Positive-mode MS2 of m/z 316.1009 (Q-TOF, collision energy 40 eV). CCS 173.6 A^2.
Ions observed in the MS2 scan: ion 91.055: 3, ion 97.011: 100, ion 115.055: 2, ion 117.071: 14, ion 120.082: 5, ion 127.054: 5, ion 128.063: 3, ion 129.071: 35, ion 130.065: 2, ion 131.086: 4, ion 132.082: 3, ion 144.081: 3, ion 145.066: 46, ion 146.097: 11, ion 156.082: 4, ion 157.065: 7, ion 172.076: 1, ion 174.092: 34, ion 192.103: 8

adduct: [M+H]+
precursor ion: C17H18NO3S+
fragments: 192.103 C11H14NO2+, 174.092 C11H12NO+, 157.065 C11H9O+, 146.097 C10H12N+, 145.066 C10H9O+, 129.071 C10H9+, 117.071 C9H9+, 97.011 C5H5S+
formula: C17H17NO3S
groups: carboxylic acid; amide; benzene ring; pyrrolidine; thiophene
smiles: O=C(O)C1CN(C(=O)Cc2ccsc2)CC1c1ccccc1
